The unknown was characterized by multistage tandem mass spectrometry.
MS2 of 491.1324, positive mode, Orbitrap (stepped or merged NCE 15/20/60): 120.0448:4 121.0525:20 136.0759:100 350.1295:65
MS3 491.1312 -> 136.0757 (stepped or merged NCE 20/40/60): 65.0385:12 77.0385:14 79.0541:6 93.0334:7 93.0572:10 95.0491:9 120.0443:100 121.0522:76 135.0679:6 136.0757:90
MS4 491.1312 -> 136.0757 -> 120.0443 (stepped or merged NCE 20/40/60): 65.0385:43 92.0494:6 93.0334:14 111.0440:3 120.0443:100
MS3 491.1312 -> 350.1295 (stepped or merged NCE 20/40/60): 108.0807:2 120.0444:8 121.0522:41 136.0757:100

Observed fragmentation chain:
C23H27N2O6S2+ -(C15H17NO5S2)-> C8H10NO+ -(CH4)-> C7H6NO+
C23H27N2O6S2+ -(C6H5O2S)-> C17H22N2O4S+
Anyone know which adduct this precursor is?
[M+H]+
Identify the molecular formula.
C23H26N2O6S2
Suggested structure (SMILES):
COc1ccccc1N(CC(O)CN(c1ccccc1)S(C)(=O)=O)S(=O)(=O)c1ccccc1
